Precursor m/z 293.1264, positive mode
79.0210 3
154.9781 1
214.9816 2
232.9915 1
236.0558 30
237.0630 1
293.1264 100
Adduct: [M+Na]+
What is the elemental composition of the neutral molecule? C16H18N2O2
Q: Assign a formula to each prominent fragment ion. 236.0558 C12H9N2NaO2+
Which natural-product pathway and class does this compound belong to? Alkaloids > Anthranilic acid alkaloids
Groups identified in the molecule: lactam, benzene ring, pyridine
SMILES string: CCC(C)C1NC(=O)c2c1n(C)c1ccccc1c2=O
Give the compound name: Quinolactacin A
Top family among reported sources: Trichocomaceae
Instrument: Orbitrap ID-X
CE: NCE 20/30/60 merged
